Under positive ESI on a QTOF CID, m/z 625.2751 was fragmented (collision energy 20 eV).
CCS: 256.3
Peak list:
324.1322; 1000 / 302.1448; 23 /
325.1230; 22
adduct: [2M+Na]+
formula: C16H19N3O3
